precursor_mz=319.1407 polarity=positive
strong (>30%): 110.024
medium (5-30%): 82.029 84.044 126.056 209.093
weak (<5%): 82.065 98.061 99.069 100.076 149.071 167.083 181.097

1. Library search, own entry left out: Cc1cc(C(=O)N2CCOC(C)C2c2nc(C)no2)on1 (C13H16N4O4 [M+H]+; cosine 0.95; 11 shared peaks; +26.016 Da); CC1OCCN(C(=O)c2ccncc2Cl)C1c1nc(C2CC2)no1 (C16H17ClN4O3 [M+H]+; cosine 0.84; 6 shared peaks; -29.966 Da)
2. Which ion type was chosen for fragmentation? [M+H]+
3. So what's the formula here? C15H18N4O4
4. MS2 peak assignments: 209.093 C10H13N2O3+, 181.097 C9H13N2O2+, 126.056 C6H8NO2+, 110.024 C5H4NO2+, 100.076 C5H10NO+, 84.044 C4H6NO+, 82.065 C5H8N+, 82.029 C4H4NO+
5. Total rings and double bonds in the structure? 9
6. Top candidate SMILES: Cc1cc(C(=O)N2CCOC(C)C2c2nc(C3CC3)no2)on1
7. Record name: (2R,3S)-3-(3-cyclopropyl-1,2,4-oxadiazol-5-yl)-2-methyl-4-(3-methyl-1,2-oxazole-5-carbonyl)morpholine
8. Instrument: Bruker timsTOF Pro 2
9. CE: 40 eV
10. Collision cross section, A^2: 174.6
